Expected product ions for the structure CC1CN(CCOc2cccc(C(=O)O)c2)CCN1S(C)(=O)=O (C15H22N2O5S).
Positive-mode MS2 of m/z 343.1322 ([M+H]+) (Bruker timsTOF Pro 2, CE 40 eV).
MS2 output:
[208.097,100%] C11H14NO3+
[113.108,80%] C6H13N2+
[205.101,20%] C8H17N2O2S+
[98.084,17%] C5H10N2+
[127.123,15%] C7H15N2+
[265.155,14%] C14H21N2O3+
[245.128,9%] C14H17N2O2+
[222.113,9%] C12H16NO3+
[84.082,8%] C5H10N+
[111.092,8%] C6H11N2+
[70.066,8%] C4H8N+
[126.116,6%] C7H14N2+
CCS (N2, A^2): 181.3
